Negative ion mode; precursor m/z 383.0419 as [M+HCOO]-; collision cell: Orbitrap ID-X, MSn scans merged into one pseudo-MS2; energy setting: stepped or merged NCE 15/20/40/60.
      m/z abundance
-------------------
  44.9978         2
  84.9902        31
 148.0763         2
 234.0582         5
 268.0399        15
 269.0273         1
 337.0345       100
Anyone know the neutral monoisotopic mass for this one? 338.0434
Write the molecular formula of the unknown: C16H10ClF3N2O
Fragment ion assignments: 337.0345 C16H9ClF3N2O-; 84.9902 CF3O-
Class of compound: Aminoquinolines and derivatives
Which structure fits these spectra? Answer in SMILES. FC(F)(F)Oc1ccc(Nc2ccc3cccc(Cl)c3n2)cc1
